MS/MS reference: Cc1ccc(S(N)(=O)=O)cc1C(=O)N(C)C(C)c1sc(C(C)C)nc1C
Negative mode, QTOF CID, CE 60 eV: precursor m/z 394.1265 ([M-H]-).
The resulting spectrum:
Product m/z | Relative
:--- | :---
78.974 | 6
79.982 | 100
106.067 | 4
146.062 | 5
169.021 | 13
170.028 | 26
227.051 | 5
